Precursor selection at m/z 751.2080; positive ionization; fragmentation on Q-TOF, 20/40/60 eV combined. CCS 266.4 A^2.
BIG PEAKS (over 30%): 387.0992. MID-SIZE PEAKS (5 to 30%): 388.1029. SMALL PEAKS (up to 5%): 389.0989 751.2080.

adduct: [2M+Na]+
neutral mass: 364.1093
formula: C17H20N2O5S
